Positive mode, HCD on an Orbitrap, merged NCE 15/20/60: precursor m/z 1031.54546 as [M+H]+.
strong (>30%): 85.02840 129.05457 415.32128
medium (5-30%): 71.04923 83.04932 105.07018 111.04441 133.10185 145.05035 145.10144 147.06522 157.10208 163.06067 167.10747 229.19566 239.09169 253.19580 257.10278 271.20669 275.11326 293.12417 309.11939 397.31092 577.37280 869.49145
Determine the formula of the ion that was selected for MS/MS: C51H83O21+. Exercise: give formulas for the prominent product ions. 869.49145 C45H73O16+, 577.37280 C33H53O8+, 147.06522 C6H11O4+, 129.05457 C6H9O3+, 111.04441 C6H7O2+, 85.02840 C4H5O2+, 83.04932 C5H7O+, 71.04923 C4H7O+. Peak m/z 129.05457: C6H9O3+. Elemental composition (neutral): C51H82O21. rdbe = 11. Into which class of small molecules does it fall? Steroidal glycosides. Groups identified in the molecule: alcohol; glycoside; steroid-type tetracycle. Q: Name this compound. Pseudoprotodioscin. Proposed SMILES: CC1=C(CCC(C)COC2OC(CO)C(O)C(O)C2O)OC2CC3C4CC=C5CC(OC6OC(CO)C(OC7OC(C)C(O)C(O)C7O)C(O)C6OC6OC(C)C(O)C(O)C6O)CCC5(C)C4CCC3(C)C12. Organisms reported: Smilax china, Dioscorea panthaica, Smilax stans, Asparagus cochinchinensis and others.
